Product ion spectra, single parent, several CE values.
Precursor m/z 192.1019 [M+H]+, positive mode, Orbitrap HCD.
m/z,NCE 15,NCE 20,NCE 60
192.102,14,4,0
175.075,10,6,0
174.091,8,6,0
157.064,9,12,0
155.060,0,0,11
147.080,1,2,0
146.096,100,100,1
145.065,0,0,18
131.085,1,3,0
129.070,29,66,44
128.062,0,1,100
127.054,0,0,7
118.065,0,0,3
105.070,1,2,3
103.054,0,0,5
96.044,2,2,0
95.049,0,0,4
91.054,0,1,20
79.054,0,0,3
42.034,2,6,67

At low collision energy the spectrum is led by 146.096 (C10H12N+); at high energy, 128.062 (C10H8+) takes over.
fragments: 175.075 C11H11O2+; 157.064 C11H9O+; 146.096 C10H12N+; 145.065 C10H9O+; 129.070 C10H9+; 128.062 C10H8+; 91.054 C7H7+; 42.034 C2H4N+
formula: C11H13NO2
smiles: NC1(C(=O)O)CC(c2ccccc2)C1
